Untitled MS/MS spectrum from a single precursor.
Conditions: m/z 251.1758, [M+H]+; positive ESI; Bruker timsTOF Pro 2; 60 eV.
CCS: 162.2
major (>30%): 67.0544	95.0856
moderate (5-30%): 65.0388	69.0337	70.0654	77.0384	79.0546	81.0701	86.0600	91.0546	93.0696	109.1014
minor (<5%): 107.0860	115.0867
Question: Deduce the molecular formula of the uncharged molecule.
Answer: C14H22N2O2
Question: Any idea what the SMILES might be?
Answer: CC1(C(N)=O)CN(C(=O)CC2CC3CCC2C3)C1
